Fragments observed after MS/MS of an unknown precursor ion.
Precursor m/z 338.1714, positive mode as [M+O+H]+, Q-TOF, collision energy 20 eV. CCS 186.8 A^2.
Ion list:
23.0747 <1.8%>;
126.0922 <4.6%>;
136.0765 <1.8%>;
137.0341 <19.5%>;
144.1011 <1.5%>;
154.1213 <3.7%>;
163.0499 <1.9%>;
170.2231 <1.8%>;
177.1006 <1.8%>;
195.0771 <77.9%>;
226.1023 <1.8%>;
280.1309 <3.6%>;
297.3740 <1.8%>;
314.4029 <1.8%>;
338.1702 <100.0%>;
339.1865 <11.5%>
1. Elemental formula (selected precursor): C16H24N3O5+
2. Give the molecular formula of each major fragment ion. 195.0771 C9H11N2O3+; 137.0341 C6H5N2O2+; 126.0922 C7H12NO+
3. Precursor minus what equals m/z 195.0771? C7H13NO2
4. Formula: C16H23N3O4
5. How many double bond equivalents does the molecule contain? 7
6. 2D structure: c1(C)cc(NC(=O)CCN2C(C(=O)O)CC3CCCCC32)no1
7. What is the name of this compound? 1-{2-[(5-methyl-1,2-oxazol-3-yl)carbamoyl]ethyl}-octahydro-1H-indole-2-carboxylic acid
